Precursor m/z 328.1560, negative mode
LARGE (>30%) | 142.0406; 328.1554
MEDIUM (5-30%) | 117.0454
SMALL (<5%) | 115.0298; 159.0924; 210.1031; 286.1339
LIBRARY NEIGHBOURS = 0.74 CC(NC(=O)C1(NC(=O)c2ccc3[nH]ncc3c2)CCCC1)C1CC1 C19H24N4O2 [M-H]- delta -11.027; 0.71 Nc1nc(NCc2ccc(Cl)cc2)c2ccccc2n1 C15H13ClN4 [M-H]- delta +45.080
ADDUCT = [M-H]-
CANDIDATE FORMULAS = C12H23N7O2S (-0.4 ppm), C16H24FNO5 (-1.7 ppm), C20H19N5 (-2.3 ppm), C14H24ClN5O2 (+4.3 ppm); 17 CHNOPSFCl formulas within 5 ppm
FORMULA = C20H19N5
CLASS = Benzene and substituted derivatives / Benzonitriles
SMILES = Cc1cc(C)c(Nc2ccnc(Nc3ccc(C#N)cc3)n2)c(C)c1
NAME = Dapivirine
INSTRUMENT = Orbitrap ID-X
COLLISION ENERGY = NCE 20/45/60 merged
